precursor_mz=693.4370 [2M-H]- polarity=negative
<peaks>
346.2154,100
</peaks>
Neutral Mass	347.2209
Formula	C19H29N3O3
Precursor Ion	C38H57N6O6-
Fragments	346.2154 C19H28N3O3-
Instrument	Bruker timsTOF Pro 2
Collision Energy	40 eV
Ccs	266.3
